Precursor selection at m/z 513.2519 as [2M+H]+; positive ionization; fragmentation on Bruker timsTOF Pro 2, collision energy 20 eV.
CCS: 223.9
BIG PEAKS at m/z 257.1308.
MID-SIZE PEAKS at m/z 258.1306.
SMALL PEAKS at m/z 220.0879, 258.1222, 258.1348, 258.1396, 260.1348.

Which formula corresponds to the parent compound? C15H16N2O2
